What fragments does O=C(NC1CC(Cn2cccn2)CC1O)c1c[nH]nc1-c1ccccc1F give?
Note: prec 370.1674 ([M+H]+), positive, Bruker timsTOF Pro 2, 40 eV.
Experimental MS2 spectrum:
- Abundant: 189.046
- Less abundant: 114.092, 79.055
- Low abundance: 96.081, 182.130, 77.039, 206.074, 162.036, 69.046, 147.092
Collision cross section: 184.8
